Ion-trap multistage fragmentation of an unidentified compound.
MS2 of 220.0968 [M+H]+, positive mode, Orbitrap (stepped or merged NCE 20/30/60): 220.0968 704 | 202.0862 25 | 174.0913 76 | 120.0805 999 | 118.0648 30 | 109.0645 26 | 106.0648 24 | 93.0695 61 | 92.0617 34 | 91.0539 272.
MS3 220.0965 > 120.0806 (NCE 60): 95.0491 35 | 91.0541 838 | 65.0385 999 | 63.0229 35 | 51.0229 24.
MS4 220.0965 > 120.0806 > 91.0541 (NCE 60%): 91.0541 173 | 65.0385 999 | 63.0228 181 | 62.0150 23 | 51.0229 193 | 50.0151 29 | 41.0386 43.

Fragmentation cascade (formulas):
C12H14NO3+ -(C4H4O3)-> C8H10N+ -(CH3N)-> C7H7+
Neutral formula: C12H13NO3. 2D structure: Cc1ccccc1N1CC(C(=O)O)CC1=O.
